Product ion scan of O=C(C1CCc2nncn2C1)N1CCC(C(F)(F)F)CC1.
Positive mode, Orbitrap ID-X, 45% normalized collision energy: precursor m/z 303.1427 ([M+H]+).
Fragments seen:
96.056,5 <C4H6N3+>; 97.045,3 <C6H6F+>; 117.051,3 <C6H7F2+>; 118.046,5 <C5H6F2N+>; 122.071,14 <C6H8N3+>; 138.053,3 <C5H7F3N+>; 150.066,9 <C7H8N3O+>; 154.084,8 <C6H11F3N+>; 166.084,100 <C7H11F3N+>; 180.063,9 <C7H9F3NO+>; 208.095,13 <C9H13F3NO+>; 303.143,33 <C13H18F3N4O+>
